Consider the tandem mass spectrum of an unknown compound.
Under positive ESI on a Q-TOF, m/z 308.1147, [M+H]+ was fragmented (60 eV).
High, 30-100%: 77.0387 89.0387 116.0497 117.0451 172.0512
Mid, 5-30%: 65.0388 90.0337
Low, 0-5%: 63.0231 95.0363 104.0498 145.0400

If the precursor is [M+H]+, then M = 308.1147 - 1.0073 = 307.1074 Da.
Accurate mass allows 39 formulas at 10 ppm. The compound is C16H13N5O2 (+1.6 ppm, 13 rings plus double bonds).
Formulas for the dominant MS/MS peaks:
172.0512 C9H6N3O+, loss of C7H8N2O
117.0451 C7H5N2+, loss of C9H9N3O2
90.0337 C6H4N+, loss of C10H10N4O2
77.0387 C6H5+, loss of C10H9N5O2; phenyl
Bond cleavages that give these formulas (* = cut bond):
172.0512 *C(=O)c1cnn(-c2ccccc2)n1
77.0387 *c1ccccc1
In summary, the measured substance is O=C(c1cnn(-c2ccccc2)n1)N1CCOc2ncccc21, of composition C16H13N5O2.
